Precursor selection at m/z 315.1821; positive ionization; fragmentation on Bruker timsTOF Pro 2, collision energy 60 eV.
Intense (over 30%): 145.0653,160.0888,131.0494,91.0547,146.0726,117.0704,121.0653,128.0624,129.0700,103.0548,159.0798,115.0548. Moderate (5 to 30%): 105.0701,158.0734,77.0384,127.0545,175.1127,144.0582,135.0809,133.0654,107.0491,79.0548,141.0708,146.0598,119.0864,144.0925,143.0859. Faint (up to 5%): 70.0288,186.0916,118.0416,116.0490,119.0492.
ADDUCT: [M+H]+
NEUTRAL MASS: 314.1743
FORMULA: C17H22N4O2
PRECURSOR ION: C17H23N4O2+
FRAGMENTS: 145.0653 C10H9O+, 131.0494 C9H7O+, 91.0547 C7H7+
RDBE: 9
NAME: 1-(6-methoxy-1,3-dimethyl-1,2,3,4-tetrahydroisoquinolin-2-yl)-3-(1H-1,2,3-triazol-1-yl)propan-1-one
SMILES: COc1ccc2c(c1)CC(C)N(C(=O)CCn1ccnn1)C2C
